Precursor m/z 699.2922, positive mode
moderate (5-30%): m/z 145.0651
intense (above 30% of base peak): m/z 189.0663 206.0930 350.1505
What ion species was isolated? [2M+H]+. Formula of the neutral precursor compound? C20H19N3O3. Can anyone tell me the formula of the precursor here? C40H39N6O6+. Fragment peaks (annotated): 350.1505 C20H20N3O3+; 206.0930 C10H12N3O2+; 189.0663 C10H9N2O2+; 145.0651 C10H9O+. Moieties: amide, urea, benzene ring, furan. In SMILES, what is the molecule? O=C(NCCc1cc2ccccc2o1)c1ccc(N2CCNC2=O)cc1. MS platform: Bruker timsTOF Pro 2. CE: 40 eV. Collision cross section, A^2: 253.3.
